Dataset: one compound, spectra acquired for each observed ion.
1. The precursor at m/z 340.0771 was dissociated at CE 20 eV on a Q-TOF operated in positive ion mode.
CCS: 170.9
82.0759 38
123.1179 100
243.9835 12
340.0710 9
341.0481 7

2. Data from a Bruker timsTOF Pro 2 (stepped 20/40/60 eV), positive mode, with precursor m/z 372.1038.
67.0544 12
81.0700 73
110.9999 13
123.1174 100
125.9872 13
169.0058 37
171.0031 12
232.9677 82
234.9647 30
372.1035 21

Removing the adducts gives 371.0960 from 340.0771 as [M+H-CH3OH]+; 371.0965 from 372.1038 as [M+H]+.
Formula	C17H22ClNO4S
Fragments	from the [M+H-CH3OH]+ precursor, 243.9835 C9H7ClNO3S+, 123.1179 C9H15+, 82.0759 C6H10+
Smiles	C12CCCCC1CC(C)N2S(=O)(=O)c1cc(Cl)ccc1C(=O)OC
